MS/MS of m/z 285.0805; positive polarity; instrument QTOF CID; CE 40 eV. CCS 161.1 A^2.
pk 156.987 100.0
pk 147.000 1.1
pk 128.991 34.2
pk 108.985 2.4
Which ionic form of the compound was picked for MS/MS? [M+H]+
exact_mass_neutral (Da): 284.0728
Formulas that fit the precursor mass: C8H11F3N4O4 (-0.1 ppm), C13H14ClFN2O2 (+1.5 ppm), C11H13FN4O2S (-3.9 ppm); 38 CHNOPSFCl formulas within 10 ppm
Best-fit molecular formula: C13H14ClFN2O2
Count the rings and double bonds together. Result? 7
Putative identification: (3S,4S)-1-(4-chloro-3-fluorobenzoyl)-4-methylpyrrolidine-3-carboxamide
Canonical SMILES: c1cc(Cl)c(F)cc1C(=O)N1CC(C)C(C(N)=O)C1
